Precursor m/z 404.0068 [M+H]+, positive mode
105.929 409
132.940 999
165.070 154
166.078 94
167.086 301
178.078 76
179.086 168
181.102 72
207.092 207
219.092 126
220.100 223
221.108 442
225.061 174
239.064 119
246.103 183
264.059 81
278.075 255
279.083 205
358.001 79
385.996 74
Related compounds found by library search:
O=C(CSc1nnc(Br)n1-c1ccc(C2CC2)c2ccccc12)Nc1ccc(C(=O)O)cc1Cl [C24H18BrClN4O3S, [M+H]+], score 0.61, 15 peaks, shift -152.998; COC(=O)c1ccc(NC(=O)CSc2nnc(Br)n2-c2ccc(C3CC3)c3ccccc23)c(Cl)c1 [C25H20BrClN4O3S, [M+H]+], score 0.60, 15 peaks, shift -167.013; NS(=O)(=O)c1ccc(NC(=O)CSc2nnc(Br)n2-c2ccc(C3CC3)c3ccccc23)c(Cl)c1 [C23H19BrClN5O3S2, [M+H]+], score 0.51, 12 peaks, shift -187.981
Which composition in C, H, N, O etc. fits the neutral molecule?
C17H14BrN3O2S
Interpreted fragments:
279.083 C16H13N3S+, 278.075 C16H12N3S+, 167.086 C13H11+
Which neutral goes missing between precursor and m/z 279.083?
CH2BrO2
What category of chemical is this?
Organoheterocyclic compounds > Azoles > Triazoles
Please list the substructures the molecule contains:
carboxylic acid; thioether; benzene ring; aryl bromide
Give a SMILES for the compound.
Brc1nnc(SCC(=O)O)n1-c1ccc(C2CC2)c2ccccc12
What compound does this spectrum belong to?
Lesinurad
Instrument:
Orbitrap ID-X
Which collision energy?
NCE 45%
